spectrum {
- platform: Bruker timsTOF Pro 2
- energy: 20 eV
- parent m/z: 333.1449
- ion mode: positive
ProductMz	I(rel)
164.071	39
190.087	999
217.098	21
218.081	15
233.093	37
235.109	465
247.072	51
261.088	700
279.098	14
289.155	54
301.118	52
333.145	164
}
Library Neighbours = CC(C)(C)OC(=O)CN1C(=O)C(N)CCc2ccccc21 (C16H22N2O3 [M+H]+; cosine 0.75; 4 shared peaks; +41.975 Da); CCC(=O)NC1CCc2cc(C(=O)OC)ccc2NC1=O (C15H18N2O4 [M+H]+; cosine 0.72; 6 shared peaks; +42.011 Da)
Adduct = [M+H]+
Formula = C17H20N2O5
Precursor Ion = C17H21N2O5+
Smiles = COC(=O)c1ccc2c(c1)CCC(NC(=O)OCC1CC1)C(=O)N2
Name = methyl 3-{[(cyclopropylmethoxy)carbonyl]amino}-2-oxo-2,3,4,5-tetrahydro-1H-1-benzazepine-7-carboxylate
